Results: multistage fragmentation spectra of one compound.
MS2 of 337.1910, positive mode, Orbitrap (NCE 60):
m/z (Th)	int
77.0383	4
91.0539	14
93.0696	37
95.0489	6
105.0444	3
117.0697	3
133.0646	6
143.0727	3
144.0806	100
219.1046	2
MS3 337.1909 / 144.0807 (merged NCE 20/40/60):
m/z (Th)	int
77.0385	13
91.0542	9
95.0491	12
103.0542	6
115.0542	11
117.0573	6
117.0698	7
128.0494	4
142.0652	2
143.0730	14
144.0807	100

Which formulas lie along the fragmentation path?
C21H25N2O2+, minus C11H15NO2 gives C10H10N+
1. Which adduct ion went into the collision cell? [M+H]+
2. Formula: C21H24N2O2
3. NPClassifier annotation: Alkaloids; Tryptophan alkaloids
4. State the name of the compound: Catharanthine
5. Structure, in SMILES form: C1Cc2c([nH]c3ccccc23)C2(C(=O)OC)CC3C=C(CC)C2N1C3
